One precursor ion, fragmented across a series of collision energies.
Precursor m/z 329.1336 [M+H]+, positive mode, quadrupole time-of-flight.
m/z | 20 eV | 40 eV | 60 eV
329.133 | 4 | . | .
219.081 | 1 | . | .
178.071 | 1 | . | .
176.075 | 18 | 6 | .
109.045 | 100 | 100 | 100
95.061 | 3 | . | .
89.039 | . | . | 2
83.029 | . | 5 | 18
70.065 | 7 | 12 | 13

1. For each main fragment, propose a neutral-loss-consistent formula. 176.075 C7H14NO2S+; 109.045 C7H6F+; 70.065 C4H8N+
2. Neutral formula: C15H21FN2O3S
3. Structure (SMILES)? C(NC(=O)C1CCCN1S(=O)(=O)CCC)c1ccc(F)cc1
